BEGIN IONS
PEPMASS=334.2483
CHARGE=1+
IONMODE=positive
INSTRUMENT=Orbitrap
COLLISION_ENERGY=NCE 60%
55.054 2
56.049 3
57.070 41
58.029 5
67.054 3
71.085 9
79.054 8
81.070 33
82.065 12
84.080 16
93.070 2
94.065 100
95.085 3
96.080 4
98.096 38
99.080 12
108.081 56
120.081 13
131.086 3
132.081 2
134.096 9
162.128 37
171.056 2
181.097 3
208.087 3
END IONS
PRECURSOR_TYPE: [M+H]+. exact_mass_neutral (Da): 333.2416. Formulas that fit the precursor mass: C14H32ClN7 (+0.8 ppm), C19H31N3O2 (-1.8 ppm), C12H28FN9O (+2.8 ppm), C12H31N9S (-3.9 ppm). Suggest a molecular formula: C19H31N3O2. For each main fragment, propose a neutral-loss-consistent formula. 162.128 C11H16N+, 120.081 C8H10N+, 108.081 C7H10N+, 98.096 C6H12N+, 94.065 C6H8N+, 84.080 C5H10N+, 81.070 C6H9+, 57.070 C4H9+. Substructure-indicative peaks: 57.070 = butyl cation. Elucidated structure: Cn1cccc1C1CCCCCN1C(=O)CNC(=O)CC(C)(C)C.
